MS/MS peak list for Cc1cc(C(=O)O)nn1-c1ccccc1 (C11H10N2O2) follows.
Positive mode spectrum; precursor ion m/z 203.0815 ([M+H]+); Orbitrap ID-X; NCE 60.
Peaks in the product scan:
High [above 30% of base peak]	89.0384 142.0525 [C9H6N2+]
Mid [5-30%]	95.0490 103.0541 115.0416 116.0494 130.0650 155.0603 [C10H7N2+] 156.0680 [C10H8N2+] 203.0815 [C11H11N2O2+]
Low [below 5%]	77.0384 [C6H5+] 105.0446 117.0572 118.0649 128.0494 [C9H6N+] 185.0710 [C11H9N2O+]
